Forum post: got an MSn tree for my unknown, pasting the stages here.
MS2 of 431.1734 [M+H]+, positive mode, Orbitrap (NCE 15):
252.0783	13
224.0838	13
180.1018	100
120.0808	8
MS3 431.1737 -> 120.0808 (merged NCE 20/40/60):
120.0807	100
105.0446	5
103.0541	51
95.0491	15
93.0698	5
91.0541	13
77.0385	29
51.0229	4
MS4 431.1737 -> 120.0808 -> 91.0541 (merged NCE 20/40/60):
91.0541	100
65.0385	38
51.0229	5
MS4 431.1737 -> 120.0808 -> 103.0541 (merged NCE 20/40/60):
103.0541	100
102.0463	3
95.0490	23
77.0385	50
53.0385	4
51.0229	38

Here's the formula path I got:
C23H28ClN2O4+ -(C15H18ClNO4)-> C8H10N+ -(CH3N)-> C7H7+
C23H28ClN2O4+ -(C15H18ClNO4)-> C8H10N+ -(H3N)-> C8H7+
Question: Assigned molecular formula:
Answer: C23H27ClN2O4
Question: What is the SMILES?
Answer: COC(=O)C(Cc1ccccc1)NC(=O)C(CC(C)C)NC(=O)c1ccc(Cl)cc1
